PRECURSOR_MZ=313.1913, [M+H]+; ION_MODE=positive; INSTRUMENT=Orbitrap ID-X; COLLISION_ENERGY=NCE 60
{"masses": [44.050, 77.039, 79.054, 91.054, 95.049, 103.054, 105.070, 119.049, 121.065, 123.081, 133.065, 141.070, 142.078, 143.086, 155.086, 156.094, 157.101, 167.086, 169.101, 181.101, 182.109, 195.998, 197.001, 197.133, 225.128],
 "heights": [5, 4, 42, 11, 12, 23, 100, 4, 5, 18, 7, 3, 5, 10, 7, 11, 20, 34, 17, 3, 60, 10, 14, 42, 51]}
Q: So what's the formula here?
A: C19H24N2O2
Q: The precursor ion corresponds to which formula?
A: C19H25N2O2+
Q: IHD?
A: 9
Q: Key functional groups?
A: amide; primary amine; benzene ring
Q: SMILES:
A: Cc1cc(C)cc(Oc2ccc(CNC(=O)C(C)N)cc2C)c1
